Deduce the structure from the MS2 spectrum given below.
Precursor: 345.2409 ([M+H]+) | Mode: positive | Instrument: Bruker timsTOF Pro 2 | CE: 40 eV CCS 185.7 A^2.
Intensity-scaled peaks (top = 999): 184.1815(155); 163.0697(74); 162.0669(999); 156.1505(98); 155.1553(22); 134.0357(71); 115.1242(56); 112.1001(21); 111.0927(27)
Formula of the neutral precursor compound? C18H28N6O. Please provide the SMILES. CCN1CCN(C2CCN(C(=O)Nc3cnc(C4CC4)nc3)C2)CC1. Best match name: N-(2-cyclopropylpyrimidin-5-yl)-3-(4-ethylpiperazin-1-yl)pyrrolidine-1-carboxamide.
